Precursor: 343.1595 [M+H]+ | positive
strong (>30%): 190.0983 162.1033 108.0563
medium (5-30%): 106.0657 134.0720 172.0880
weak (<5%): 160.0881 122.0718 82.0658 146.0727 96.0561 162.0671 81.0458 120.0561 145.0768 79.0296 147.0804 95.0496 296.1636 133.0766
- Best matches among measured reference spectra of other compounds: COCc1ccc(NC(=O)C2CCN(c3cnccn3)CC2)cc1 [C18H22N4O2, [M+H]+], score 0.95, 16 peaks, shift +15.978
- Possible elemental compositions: C10H24ClFN8S (+1.5 ppm), C18H22N4OS (+2.3 ppm), C11H19FN10S (+6.8 ppm), C15H18N8O2 (-8.9 ppm); 54 CHNOPSFCl formulas within 10 ppm
- Empirical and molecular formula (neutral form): C18H22N4OS
- Proposed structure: CSCc1ccc(NC(=O)C2CCN(c3cnccn3)CC2)cc1
- Which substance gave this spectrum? N-{4-[(methylsulfanyl)methyl]phenyl}-1-(pyrazin-2-yl)piperidine-4-carboxamide
- MS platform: Bruker timsTOF Pro 2
- Collision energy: 40 eV
- CCS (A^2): 172.2
